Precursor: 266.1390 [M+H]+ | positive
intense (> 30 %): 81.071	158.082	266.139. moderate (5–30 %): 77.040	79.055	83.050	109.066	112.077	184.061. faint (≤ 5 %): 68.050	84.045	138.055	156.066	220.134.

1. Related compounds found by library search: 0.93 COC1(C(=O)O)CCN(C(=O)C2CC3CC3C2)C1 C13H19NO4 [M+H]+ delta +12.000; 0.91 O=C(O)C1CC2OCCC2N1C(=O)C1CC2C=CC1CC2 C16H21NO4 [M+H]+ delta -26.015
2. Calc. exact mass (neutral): 265.1314
3. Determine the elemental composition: C14H19NO4
4. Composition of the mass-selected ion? C14H20NO4+
5. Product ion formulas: 184.061 C8H10NO4+, 158.082 C7H12NO3+, 112.077 C6H10NO+, 81.071 C6H9+, 79.055 C6H7+
6. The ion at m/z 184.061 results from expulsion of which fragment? C6H10
7. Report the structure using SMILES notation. O=C(C1CC2CC2C1)N1CC2CCOC2(C(=O)O)C1
8. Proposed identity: (3aRS,6aRS)-5-[(1R,3r,5S)-bicyclo[3.1.0]hexane-3-carbonyl]-hexahydro-2H-furo[2,3-c]pyrrole-6a-carboxylic acid
9. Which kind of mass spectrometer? Bruker timsTOF Pro 2
10. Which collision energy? stepped 20/40/60 eV
11. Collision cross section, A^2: 160.6
